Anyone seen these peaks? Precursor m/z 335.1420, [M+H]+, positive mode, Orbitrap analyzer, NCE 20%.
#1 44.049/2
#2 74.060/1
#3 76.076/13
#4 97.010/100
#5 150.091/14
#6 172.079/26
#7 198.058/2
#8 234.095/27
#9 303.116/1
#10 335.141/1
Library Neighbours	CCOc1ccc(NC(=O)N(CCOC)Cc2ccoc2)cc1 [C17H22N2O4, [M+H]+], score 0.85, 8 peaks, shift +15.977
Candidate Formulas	C17H22N2O3S (-1.2 ppm), C9H24ClFN6O2S (-2.0 ppm), C14H20F2N2O5 (+2.1 ppm); 33 CHNOPSFCl formulas within 5 ppm
Formula	C17H22N2O3S
Fragments	172.079 C8H14NOS+; 97.010 C5H5S+; 76.076 C3H10NO+
Groups	methoxy, urea, benzene ring, thiophene
Smiles	CCOc1ccccc1NC(=O)N(CCOC)Cc1ccsc1
